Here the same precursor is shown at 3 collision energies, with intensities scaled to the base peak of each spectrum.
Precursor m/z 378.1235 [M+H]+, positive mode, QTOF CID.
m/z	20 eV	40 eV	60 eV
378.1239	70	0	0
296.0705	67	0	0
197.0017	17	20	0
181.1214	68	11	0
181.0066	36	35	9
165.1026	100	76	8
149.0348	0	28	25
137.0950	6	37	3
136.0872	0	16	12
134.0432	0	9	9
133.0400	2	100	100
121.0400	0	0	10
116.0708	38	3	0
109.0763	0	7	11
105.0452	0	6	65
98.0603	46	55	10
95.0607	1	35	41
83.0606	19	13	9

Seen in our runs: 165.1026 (C9H13N2O+) tops the low-energy scan, 133.0400 (C7H5N2O+) tops the high-energy scan.
Question: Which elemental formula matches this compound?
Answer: C16H19N5O4S
Question: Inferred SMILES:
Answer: Cn1cc(C2OCCCC2NS(=O)(=O)c2ccc3[nH]c(=O)[nH]c3c2)cn1
